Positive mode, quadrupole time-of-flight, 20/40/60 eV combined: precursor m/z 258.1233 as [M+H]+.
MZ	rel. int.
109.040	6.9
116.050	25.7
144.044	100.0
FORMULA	C14H15N3O2
SMILES	O=C1CN(C(=O)c2ccc3cc[nH]c3c2)CCCN1
NAME	4-(1H-indole-6-carbonyl)-1,4-diazepan-2-one
